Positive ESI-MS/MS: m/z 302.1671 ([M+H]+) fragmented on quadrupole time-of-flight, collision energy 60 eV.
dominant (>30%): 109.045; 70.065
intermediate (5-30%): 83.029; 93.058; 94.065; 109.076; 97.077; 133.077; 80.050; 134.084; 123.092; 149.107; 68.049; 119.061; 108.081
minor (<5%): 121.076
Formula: C17H20FN3O
Smiles: Cc1n[nH]c(C)c1C1CCCN1C(=O)Cc1cccc(F)c1
